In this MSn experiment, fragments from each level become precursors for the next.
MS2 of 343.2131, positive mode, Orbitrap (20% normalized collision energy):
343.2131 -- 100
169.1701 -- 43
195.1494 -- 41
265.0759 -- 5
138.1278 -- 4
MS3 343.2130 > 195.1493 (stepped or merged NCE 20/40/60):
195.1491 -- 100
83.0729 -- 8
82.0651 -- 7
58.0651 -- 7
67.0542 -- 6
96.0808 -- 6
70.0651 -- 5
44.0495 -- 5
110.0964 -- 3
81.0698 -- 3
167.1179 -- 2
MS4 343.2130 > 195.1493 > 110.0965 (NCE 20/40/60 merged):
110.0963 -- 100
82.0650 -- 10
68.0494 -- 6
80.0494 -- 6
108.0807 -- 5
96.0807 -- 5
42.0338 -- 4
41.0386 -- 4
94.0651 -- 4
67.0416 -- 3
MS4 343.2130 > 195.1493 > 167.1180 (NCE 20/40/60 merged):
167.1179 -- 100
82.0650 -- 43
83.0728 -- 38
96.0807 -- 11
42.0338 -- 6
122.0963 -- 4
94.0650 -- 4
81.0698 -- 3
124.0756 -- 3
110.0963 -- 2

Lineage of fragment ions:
C19H27N4O2+ -(C8H8N2O)-> C11H19N2O+ -(C4H7NO)-> C7H12N+
C19H27N4O2+ -(C8H8N2O)-> C11H19N2O+ -(C2H4)-> C9H15N2O+
Adduct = [M+H]+
Formula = C19H26N4O2
Smiles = Cc1nc2c(NC(=O)N3CCCC4(CCN(C)CC4)C3)cccc2o1
